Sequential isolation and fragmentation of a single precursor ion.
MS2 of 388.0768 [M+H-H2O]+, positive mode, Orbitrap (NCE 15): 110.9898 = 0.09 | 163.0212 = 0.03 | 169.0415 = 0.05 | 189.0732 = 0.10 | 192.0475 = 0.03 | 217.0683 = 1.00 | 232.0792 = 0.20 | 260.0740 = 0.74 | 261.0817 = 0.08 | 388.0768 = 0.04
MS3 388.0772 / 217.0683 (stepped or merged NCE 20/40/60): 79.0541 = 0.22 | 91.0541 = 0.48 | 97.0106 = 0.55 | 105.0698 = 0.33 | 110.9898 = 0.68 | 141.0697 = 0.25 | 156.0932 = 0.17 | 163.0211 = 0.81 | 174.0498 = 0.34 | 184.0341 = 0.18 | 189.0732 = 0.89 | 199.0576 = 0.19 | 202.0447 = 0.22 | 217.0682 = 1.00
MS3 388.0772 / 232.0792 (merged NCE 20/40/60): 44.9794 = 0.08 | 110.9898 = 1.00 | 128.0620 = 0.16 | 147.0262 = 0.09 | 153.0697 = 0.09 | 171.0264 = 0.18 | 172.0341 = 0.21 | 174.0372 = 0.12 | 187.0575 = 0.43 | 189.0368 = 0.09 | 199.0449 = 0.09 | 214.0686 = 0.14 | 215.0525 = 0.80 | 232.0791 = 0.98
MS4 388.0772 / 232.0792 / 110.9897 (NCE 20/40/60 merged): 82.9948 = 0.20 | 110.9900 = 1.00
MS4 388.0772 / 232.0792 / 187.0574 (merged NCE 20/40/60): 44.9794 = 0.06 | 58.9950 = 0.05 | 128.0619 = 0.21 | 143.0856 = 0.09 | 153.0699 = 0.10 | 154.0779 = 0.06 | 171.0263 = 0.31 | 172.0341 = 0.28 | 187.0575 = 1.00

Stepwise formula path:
C20H19ClNO3S+, minus C7H5ClO2 gives C13H14NOS+, minus CH3NO gives C12H11S+
What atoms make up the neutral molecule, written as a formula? C20H20ClNO4S
Deduced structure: CC(C)(Oc1ccc(Cl)cc1)C(=O)NCC(O)c1ccc(-c2ccsc2)o1
